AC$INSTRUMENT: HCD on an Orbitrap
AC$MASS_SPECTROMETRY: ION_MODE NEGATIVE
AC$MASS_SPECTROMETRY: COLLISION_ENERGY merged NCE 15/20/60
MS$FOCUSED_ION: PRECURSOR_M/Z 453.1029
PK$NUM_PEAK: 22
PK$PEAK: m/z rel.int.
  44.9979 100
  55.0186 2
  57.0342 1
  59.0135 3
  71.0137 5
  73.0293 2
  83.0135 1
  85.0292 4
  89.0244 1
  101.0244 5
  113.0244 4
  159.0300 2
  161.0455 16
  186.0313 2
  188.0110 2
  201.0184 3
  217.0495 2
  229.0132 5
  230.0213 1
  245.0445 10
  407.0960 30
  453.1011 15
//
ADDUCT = [M+HCOO]-
NEUTRAL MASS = 408.1056
FORMULA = C19H20O10
DIAGNOSTIC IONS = 113.0244 = hexuronic-acid or hexose ring fragment; 59.0135 = acetate or sugar cross-ring ion
CLASS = Benzopyrans / 1-benzopyrans
NP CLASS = Polyketides / Chromanes / Chromones
GROUPS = alcohol; methoxy; glycoside; benzene ring; furan
NAME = Khelloside
SMILES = COc1c2ccoc2cc2oc(COC3OC(CO)C(O)C(O)C3O)cc(=O)c12
MAIN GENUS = Ammi
